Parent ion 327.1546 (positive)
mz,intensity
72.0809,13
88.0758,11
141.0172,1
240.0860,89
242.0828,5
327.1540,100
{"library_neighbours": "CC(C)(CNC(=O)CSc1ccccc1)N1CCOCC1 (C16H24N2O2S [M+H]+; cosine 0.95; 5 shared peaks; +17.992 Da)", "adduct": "[M+H]+", "formula": "C16H23FN2O2S", "fragments": "240.0860 C12H15FNOS+; 88.0758 C4H10NO+; 72.0809 C4H10N+", "neutral_losses": "C4H9NO (morpholine) to 240.0860", "rdbe": "6", "groups": "amide, tertiary amine, thioether, benzene ring, morpholine, aryl fluoride", "smiles": "CC(C)(CNC(=O)CSc1ccc(F)cc1)N1CCOCC1", "instrument": "Bruker timsTOF Pro 2", "collision_energy": "20 eV", "ccs": "171.9"}
